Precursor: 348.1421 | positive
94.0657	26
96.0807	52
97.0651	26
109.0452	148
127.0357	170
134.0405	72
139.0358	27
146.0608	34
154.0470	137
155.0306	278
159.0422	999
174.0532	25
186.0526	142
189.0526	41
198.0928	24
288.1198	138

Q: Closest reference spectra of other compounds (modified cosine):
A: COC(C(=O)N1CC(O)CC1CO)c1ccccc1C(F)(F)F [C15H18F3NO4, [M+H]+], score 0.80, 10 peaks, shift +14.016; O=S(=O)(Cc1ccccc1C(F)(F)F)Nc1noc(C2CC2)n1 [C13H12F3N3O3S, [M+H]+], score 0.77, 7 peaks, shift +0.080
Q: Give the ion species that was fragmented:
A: [M+H]+
Q: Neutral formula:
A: C16H20F3NO4
Q: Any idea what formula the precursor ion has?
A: C16H21F3NO4+
Q: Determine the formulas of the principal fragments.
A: 186.0526 C9H7F3N+; 159.0422 C8H6F3+; 155.0306 C8H5F2O+; 127.0357 C7H5F2+; 109.0452 C7H6F+
Q: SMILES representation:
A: COC(C(=O)N1CCC(O)(CO)CC1)c1ccccc1C(F)(F)F
Q: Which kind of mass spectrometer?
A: Bruker timsTOF Pro 2
Q: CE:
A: 60 eV
Q: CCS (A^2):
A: 167.4
